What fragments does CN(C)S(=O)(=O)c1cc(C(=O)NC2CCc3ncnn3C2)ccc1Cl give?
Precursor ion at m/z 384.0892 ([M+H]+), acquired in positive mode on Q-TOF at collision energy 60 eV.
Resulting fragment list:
           #          m/z    intensità
           1       75.024           25
           2       78.035           19
           3       95.061           14
           4       96.056           17
           5       99.000           17
           6      103.018           45
           7      109.992           31
           8      110.072            9
           9      111.000           61
          10      120.056           13
          11      122.072          100
          12      126.995           12
          13      137.987           62
          14      138.995           68
          15      140.082           15
          16      154.990           29
          17      167.001           11
          18      202.958           25
          19      245.999           10
          20      276.078           11
CCS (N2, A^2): 188.2
